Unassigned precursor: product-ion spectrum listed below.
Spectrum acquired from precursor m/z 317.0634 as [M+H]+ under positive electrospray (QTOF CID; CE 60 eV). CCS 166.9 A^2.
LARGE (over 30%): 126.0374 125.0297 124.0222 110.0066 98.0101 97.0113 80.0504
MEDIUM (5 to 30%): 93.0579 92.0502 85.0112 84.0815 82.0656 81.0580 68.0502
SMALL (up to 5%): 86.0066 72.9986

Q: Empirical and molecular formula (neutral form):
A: C12H16N2O4S2
Q: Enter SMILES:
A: O=C(O)C1CCCN(S(=O)(=O)c2cnc(C3CC3)s2)C1
